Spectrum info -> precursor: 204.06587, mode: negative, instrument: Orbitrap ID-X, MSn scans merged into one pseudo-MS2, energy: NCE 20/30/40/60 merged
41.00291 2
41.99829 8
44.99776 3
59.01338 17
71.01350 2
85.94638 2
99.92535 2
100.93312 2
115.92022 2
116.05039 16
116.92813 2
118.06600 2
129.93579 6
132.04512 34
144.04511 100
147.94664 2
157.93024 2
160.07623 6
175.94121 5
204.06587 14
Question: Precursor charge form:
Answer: [M-H]-
Question: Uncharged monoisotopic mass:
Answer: 205.0739
Question: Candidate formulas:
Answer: C6H12ClN5O (+0.5 ppm), C5H12N5O2P (+1.4 ppm), C9H13F2NS (-2.6 ppm), C6H11F4NO2 (+2.7 ppm), C11H11NO3 (-3.6 ppm)
Question: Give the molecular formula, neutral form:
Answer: C11H11NO3
Question: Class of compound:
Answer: Organoheterocyclic compounds > Indoles and derivatives
Question: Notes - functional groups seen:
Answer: carboxylic acid, lactam, benzene ring
Question: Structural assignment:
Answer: O=C(O)CCC1C(=O)Nc2ccccc21
